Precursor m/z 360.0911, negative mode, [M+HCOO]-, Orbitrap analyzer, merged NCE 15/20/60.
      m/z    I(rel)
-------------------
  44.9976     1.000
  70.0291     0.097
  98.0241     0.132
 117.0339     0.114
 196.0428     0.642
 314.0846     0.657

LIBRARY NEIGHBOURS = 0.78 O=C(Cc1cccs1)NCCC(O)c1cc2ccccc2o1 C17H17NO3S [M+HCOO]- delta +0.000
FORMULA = C17H17NO3S
FRAGMENTS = 314.0846 C17H16NO3S-; 196.0428 C9H10NO2S-; 117.0339 C8H5O-; 98.0241 C4H4NO2-
GROUPS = amide; alcohol; benzene ring; furan; thiophene
SMILES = CC(O)(CNC(=O)Cc1ccsc1)c1cc2ccccc2o1
